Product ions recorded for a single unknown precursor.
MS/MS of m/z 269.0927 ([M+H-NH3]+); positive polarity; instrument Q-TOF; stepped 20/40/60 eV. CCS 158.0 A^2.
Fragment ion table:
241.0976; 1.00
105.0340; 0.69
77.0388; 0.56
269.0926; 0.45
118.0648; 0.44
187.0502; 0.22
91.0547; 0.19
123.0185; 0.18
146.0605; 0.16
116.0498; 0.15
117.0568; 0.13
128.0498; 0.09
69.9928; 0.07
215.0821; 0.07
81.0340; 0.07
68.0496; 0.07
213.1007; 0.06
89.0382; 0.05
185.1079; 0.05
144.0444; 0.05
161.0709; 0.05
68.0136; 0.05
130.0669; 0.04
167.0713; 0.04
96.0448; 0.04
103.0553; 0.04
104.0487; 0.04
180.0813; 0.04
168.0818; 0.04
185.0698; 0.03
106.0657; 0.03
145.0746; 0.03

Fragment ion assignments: 241.0976 C14H13N2O2+, 118.0648 C8H8N+, 77.0388 C6H5+
Identify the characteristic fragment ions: 77.0388 = phenyl
What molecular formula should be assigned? C15H15N3O3
Rings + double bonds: 10
Structure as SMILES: NC(=O)C1CCC1C(=O)Nc1cc(-c2ccccc2)on1
